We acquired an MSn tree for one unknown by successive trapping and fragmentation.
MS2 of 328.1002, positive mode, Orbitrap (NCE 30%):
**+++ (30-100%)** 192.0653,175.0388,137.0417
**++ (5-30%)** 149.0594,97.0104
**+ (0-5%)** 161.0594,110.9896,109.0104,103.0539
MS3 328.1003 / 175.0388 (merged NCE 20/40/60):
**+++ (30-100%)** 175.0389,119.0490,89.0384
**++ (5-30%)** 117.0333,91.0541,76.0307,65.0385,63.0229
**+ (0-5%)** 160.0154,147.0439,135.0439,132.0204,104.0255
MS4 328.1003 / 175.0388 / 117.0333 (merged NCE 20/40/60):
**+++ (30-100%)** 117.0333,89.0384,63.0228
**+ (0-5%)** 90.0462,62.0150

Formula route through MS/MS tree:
C18H18NO3S+, minus C8H11NS gives C10H7O3+, minus C2H2O2 gives C8H5O+
Adduct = [M+H]+
Formula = C18H17NO3S
Smiles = COc1cccc2cc(C(=O)NCC3(c4ccsc4)CC3)oc12
